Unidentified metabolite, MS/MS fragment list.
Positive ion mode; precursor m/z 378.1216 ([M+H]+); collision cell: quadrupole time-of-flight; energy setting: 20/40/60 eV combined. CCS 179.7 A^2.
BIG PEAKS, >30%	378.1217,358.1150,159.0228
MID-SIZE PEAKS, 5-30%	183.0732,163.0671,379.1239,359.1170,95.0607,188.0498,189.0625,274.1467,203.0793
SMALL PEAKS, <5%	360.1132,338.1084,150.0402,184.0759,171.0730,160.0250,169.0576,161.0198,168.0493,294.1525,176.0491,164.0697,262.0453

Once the [M+H]+ adduct is accounted for, M = 378.1216 - 1.0073 = 377.1143 Da.
Exam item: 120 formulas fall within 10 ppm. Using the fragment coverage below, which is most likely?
C15H22F2N3O2PS +1.3 ppm, 85%
C17H12FN9O -1.5 ppm, 85%
C14H18F3N5O2S +2.6 ppm, 85%
Explained-intensity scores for C14H18F3N5O2S and C17H12FN9O are indistinguishable; the molecular formula is C14H18F3N5O2S (+2.6 ppm, RDBE 7).
Interpreting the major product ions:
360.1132 C14H17F3N5OS+, loss of water (H2O)
358.1150 C14H18F2N5O2S+, loss of hydrogen fluoride (FH)
338.1084 C14H17FN5O2S+, loss of F2H2
203.0793 C9H10F3N2+, loss of C5H9N3O2S
183.0732 C9H9F2N2+, loss of C5H10FN3O2S
171.0730 C8H9F2N2+, loss of C6H10FN3O2S
169.0576 C8H7F2N2+, loss of C6H12FN3O2S
163.0671 C9H8FN2+, loss of C5H11F2N3O2S
95.0607 C5H7N2+, loss of C9H12F3N3O2S
Identified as 1,2-dimethyl-N-{[2-(trifluoromethyl)-5H,6H,7H,8H-imidazo[1,2-a]pyridin-6-yl]methyl}-1H-imidazole-4-sulfonamide (C14H18F3N5O2S); SMILES: O=S(=O)(NCC1CCc2nc(C(F)(F)F)cn2C1)c1cn(C)c(C)n1
